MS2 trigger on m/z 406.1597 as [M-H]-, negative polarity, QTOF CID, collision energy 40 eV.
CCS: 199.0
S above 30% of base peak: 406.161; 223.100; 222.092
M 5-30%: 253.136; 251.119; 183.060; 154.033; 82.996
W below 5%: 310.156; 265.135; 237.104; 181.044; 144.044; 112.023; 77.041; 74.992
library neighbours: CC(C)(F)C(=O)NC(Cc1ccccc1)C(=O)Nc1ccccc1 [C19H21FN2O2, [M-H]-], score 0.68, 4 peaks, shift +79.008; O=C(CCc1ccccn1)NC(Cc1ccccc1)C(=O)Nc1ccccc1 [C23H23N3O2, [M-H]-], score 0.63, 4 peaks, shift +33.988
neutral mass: 407.1667
formula: C23H25N3O2S
fragments: 251.119 C16H15N2O-; 223.100 C15H13NO-; 222.092 C15H12NO-
smiles: CC(c1cccc(NC(=O)c2ccccc2)c1)N(C)CC(=O)NCc1cccs1
name: N-(3-{1-[methyl({[(thiophen-2-yl)methyl]carbamoyl}methyl)amino]ethyl}phenyl)benzamide
